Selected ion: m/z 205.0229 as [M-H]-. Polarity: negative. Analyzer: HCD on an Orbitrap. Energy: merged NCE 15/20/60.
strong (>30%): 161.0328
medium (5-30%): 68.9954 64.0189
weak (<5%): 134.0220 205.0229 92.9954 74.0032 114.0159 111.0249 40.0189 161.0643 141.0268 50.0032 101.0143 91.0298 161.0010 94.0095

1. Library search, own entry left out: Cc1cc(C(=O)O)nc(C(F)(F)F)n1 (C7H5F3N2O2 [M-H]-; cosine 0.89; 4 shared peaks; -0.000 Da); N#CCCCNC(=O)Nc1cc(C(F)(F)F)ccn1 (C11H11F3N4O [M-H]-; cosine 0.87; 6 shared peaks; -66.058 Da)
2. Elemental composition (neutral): C7H5F3N2O2
3. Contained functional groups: carboxylic acid; pyridine; trifluoromethyl
4. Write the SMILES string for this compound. Nc1nccc(C(F)(F)F)c1C(=O)O
5. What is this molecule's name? 2-AMINO-4-(TRIFLUOROMETHYL)NICOTINIC ACID
